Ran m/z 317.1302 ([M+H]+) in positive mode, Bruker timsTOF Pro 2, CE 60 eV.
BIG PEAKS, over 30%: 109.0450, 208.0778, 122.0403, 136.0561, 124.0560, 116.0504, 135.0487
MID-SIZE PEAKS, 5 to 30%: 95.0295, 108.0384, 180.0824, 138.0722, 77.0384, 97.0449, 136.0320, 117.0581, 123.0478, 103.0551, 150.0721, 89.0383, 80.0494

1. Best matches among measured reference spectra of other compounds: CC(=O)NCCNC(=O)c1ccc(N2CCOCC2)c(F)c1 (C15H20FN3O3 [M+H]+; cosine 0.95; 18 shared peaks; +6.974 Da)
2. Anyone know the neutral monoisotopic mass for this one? 316.1223
3. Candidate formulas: C14H18F2N2O4 (-1.7 ppm), C17H17FN2O3 (+1.9 ppm), C10H14F2N8O2 (+6.8 ppm), C12H23F3N2S2 (-8.1 ppm); 52 CHNOPSFCl formulas within 10 ppm
4. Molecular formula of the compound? C17H17FN2O3
5. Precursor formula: C17H18FN2O3+
6. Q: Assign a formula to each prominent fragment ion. 208.0778 C11H11FNO2+; 122.0403 C7H5FN+; 109.0450 C7H6F+
7. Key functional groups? amide; phenol; aniline nitrogen; benzene ring; morpholine; aryl fluoride
8. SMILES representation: c1cc(N2CCOCC2)c(F)cc1C(=O)Nc1ccccc1O
